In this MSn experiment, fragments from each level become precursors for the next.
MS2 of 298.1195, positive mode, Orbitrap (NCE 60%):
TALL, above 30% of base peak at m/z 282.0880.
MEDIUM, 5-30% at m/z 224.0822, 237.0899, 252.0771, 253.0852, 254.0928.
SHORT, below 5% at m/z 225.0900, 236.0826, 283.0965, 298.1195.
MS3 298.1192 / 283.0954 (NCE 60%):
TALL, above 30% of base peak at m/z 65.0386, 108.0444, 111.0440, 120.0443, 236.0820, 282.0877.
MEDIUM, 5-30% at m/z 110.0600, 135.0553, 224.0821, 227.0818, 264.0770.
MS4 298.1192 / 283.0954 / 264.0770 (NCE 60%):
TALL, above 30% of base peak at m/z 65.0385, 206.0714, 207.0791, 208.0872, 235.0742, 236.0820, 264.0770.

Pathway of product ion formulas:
C16H16N3O3+, minus CH3 gives C15H13N3O3+, minus H3O gives C15H10N3O2+
1. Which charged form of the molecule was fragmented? [M+H]+
2. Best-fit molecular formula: C16H15N3O3
3. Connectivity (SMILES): COc1cc2ncnc(Nc3ccc(O)cc3)c2cc1OC
4. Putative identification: JANEX-1
